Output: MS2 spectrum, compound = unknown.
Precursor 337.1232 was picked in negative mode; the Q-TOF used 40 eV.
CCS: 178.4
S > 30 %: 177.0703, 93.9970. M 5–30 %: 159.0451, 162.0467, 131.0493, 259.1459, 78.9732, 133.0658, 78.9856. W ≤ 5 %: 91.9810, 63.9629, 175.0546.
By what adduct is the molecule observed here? [M-H-H2O]-
Calculated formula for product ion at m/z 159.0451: C10H7O2-
The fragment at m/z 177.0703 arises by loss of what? C10H8O2
Give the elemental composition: C16H24N2O5S
Please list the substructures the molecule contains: ester; methoxy; sulfonamide; benzene ring; morpholine
Resolved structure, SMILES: C1(C)CN(S(=O)(=O)N(C)Cc2ccc(C(=O)OC)cc2)CC(C)O1
